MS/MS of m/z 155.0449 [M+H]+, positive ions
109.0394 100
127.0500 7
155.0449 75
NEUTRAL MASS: 154.0378
CANDIDATE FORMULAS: C4H8F2N2S (0.0 ppm), C6H6N2O3 (-1.4 ppm)
FORMULA: C6H6N2O3
FRAGMENTS: 127.0500 C5H7N2O2+, 109.0394 C5H5N2O+
RDBE: 5
INSTRUMENT: Orbitrap ID-X
COLLISION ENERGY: NCE 20
